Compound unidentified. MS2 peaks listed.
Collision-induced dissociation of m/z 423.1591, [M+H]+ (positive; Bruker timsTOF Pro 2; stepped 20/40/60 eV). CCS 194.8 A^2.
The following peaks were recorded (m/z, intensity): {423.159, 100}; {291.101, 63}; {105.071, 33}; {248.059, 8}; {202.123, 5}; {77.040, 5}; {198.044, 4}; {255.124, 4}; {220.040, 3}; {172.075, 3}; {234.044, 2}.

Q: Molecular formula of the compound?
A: C23H23ClN4O2
Q: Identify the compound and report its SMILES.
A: Cc1ccccc1CC(=O)N1CCN(c2cnn(-c3ccccc3)c(=O)c2Cl)CC1
